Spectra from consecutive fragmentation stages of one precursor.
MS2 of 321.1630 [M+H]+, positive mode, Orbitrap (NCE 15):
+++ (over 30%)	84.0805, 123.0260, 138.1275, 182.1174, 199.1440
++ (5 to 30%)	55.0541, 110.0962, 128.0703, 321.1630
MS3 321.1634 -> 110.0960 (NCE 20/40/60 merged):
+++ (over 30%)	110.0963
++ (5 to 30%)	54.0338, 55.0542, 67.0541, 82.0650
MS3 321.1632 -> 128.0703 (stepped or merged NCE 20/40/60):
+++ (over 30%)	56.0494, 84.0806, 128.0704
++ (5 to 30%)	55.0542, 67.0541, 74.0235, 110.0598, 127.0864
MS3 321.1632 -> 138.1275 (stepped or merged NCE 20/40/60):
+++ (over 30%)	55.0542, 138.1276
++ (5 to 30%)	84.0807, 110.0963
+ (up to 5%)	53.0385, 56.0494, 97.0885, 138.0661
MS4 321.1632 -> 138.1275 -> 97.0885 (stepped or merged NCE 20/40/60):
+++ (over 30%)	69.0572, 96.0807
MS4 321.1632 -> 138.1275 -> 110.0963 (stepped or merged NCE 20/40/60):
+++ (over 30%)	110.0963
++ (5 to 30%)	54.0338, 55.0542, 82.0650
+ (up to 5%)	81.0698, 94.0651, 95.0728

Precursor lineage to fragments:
C17H25N2O2S+ -(C10H13NO2S)-> C7H12N+
C17H25N2O2S+ -(C11H15NS)-> C6H10NO2+
C17H25N2O2S+ -(C8H9NO2S)-> C9H16N+ -(C3H5)-> C6H11N+
C17H25N2O2S+ -(C8H9NO2S)-> C9H16N+ -(C2H4)-> C7H12N+
Neutral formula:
C17H24N2O2S
Assigned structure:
O=C(NC1CC1c1ccsc1)N1CCC(OC2CCC2)CC1
Give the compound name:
rac-4-cyclobutoxy-N-[(1R,2S)-2-(thiophen-3-yl)cyclopropyl]piperidine-1-carboxamide
